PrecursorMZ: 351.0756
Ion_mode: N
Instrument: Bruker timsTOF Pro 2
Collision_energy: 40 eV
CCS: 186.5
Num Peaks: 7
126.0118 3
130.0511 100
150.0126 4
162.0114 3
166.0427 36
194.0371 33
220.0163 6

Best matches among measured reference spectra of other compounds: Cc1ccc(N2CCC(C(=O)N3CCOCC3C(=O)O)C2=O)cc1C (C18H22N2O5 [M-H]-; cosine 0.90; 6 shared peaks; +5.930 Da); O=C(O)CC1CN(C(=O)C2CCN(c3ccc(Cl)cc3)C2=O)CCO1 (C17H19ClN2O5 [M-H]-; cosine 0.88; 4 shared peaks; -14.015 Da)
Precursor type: [M-H]-
Formula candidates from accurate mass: C16H17ClN2O5 (+0.8 ppm), C9H15Cl2FN10 (-3.8 ppm), C18H13FN4OS (+9.8 ppm); 123 CHNOPSFCl formulas within 10 ppm
Deduce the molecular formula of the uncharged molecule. C16H17ClN2O5
Contained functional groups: carboxylic acid, amide, lactam, benzene ring, morpholine, aryl chloride
Q: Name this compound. 4-[1-(4-chlorophenyl)-2-oxopyrrolidine-3-carbonyl]morpholine-3-carboxylic acid
Please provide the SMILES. Clc1ccc(N2CCC(C(=O)N3CCOCC3C(=O)O)C2=O)cc1
